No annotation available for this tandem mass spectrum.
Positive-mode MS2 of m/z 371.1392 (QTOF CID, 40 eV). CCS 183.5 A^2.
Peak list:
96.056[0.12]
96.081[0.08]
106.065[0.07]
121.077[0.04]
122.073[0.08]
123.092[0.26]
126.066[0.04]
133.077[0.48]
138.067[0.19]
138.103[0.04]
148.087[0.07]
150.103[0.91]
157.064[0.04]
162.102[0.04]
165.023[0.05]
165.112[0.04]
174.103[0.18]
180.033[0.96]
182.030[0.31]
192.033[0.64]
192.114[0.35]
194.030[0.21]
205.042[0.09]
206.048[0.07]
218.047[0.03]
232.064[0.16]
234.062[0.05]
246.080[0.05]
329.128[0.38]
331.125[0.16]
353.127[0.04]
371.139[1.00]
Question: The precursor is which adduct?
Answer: [M+H]+
Question: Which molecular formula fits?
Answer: C18H19ClN6O
Question: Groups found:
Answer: amide; benzene ring; piperidine; pyrazole; pyrimidine; aryl chloride
Question: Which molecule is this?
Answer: N-{3-[1-(7-chloroquinazolin-4-yl)piperidin-3-yl]-1H-pyrazol-4-yl}acetamide
Question: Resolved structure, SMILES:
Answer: CC(=O)Nc1c[nH]nc1C1CCCN(c2ncnc3cc(Cl)ccc23)C1
